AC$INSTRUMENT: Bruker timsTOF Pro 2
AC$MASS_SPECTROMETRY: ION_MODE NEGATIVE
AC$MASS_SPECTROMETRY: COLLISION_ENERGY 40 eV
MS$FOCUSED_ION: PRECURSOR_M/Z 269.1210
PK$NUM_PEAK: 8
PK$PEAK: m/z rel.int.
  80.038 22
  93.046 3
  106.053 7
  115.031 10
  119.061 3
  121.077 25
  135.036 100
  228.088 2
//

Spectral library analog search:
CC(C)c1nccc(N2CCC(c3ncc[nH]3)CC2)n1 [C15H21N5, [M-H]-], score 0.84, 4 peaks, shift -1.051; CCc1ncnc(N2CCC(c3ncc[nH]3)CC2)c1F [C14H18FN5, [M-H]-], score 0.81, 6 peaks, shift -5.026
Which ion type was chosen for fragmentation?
[M-H]-
Monoisotopic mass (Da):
270.1281
Which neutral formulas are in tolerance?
C15H15FN4 (+0.7 ppm), C11H20F2O5 (+1.5 ppm), C10H18N6OS (+7.4 ppm), C9H20ClFN4O2 (+8.9 ppm); 21 CHNOPSFCl formulas within 10 ppm
What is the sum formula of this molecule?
C15H15FN4
MS2 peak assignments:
135.036 C7H4FN2-, 121.077 C7H9N2-, 115.031 C7H3N2-, 106.053 C6H6N2-, 80.038 C4H4N2-
Predicted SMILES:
N#Cc1c(F)cccc1N1CCCC(c2ccn[nH]2)C1
